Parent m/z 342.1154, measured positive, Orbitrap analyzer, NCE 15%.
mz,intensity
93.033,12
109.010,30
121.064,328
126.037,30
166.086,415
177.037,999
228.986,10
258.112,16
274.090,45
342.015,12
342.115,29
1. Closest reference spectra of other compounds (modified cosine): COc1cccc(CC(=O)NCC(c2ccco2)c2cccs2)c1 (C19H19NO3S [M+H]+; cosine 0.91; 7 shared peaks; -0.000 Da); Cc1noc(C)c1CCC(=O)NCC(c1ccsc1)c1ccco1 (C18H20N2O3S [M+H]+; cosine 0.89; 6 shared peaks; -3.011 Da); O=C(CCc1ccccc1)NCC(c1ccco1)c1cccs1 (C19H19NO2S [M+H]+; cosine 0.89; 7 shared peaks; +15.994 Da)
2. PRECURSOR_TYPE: [M+H]+
3. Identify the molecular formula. C19H19NO3S
4. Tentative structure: CC(Oc1ccccc1)C(=O)NCC(c1ccsc1)c1ccco1
